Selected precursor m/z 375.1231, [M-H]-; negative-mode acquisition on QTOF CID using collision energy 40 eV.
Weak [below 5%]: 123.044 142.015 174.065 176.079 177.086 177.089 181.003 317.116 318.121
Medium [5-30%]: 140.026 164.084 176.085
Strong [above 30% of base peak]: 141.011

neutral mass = 376.1302
candidate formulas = C18H21ClN4O3 (+0.4 ppm), C14H25ClF3N2O2P (+2.5 ppm), C21H25FOS2 (-7.2 ppm), C21H17FN4O2 (-8.4 ppm), C14H25ClN6S2 (+8.8 ppm); 125 CHNOPSFCl formulas within 10 ppm
formula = C18H21ClN4O3
precursor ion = C18H20ClN4O3-
smiles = Cc1cc(Cl)ccc1OCC(=O)NCC1CCn2ncc(C(N)=O)c2C1
